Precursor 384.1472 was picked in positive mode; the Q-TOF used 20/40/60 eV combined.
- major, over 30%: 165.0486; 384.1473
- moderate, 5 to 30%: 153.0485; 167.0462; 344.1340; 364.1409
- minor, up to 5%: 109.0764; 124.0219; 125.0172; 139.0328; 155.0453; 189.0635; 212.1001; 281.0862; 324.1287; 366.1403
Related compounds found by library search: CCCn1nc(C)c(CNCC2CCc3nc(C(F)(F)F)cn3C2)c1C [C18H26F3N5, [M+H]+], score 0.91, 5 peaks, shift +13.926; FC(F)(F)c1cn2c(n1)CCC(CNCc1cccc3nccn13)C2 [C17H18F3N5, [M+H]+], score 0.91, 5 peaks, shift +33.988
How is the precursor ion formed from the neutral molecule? [M+H]+
Candidate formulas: C17H20F3N5S (+2.0 ppm), C11H22FN7O5S (+3.2 ppm), C17H25F4NS2 (+9.1 ppm); 100 CHNOPSFCl formulas within 10 ppm
What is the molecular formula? C17H20F3N5S
Structure, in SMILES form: Cc1cn2c(CNCC3CCc4nc(C(F)(F)F)cn4C3)c(C)nc2s1
